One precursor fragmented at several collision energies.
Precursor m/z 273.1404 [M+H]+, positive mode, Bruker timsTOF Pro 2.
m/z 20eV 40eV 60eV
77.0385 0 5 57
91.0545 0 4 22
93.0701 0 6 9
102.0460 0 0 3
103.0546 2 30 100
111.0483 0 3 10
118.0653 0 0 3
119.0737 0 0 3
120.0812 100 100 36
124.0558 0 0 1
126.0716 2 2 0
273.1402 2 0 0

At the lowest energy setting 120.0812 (C8H10N+) is the base peak; at the highest, 103.0546 (C8H7+) is.
{"fragments": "120.0812 C8H10N+; 111.0483 C6H6FN+; 103.0546 C8H7+; 91.0545 C7H7+; 77.0385 C6H5+", "formula": "C16H17FN2O", "smiles": "CN(C(=O)C(N)Cc1ccccc1)c1ccc(F)cc1"}
